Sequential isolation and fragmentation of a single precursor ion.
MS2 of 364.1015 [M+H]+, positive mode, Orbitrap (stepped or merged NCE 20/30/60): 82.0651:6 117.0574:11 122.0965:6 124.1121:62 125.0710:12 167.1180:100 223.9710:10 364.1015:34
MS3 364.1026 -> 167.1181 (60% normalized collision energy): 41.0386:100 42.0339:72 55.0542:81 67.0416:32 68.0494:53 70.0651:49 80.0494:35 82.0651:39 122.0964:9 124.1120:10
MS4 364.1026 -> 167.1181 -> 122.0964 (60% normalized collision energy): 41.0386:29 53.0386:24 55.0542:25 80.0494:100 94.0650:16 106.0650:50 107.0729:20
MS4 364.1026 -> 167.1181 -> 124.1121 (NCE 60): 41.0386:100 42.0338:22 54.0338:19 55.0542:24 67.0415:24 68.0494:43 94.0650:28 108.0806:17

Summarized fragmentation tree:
C17H23BrN3O+ -(C8H8BrN)-> C9H15N2O+ -(CH3NO)-> C8H12N+
C17H23BrN3O+ -(C8H8BrN)-> C9H15N2O+ -(CHNO)-> C8H14N+
Q: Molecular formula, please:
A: C17H22BrN3O
Q: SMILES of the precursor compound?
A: CC1CN(C2CC2)CC1NC(=O)N1Cc2ccc(Br)cc2C1
Q: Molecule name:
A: 5-bromo-N-(1-cyclopropyl-4-methylpyrrolidin-3-yl)-2,3-dihydro-1H-isoindole-2-carboxamide
